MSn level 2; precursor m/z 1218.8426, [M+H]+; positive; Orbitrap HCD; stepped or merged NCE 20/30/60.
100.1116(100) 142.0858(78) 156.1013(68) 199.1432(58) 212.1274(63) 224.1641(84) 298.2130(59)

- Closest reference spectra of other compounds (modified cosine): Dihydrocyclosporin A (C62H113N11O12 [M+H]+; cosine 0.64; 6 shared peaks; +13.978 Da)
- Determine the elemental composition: C62H111N11O13
- Based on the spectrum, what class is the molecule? Carboxylic acids and derivatives
- Detected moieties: lactam; alcohol
- Assigned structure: CC=CCC(C)C(O)C1C(=O)NC(C(C)O)C(=O)N(C)CC(=O)N(C)C(CC(C)C)C(=O)NC(C(C)C)C(=O)N(C)C(CC(C)C)C(=O)NC(C)C(=O)NC(C)C(=O)N(C)C(CC(C)C)C(=O)N(C)C(CC(C)C)C(=O)N(C)C(C(C)C)C(=O)N1C
- Proper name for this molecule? Cyclosporin C
- Reported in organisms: Trichoderma polysporum, Fusarium solani, Fusarium neocosmosporiellum
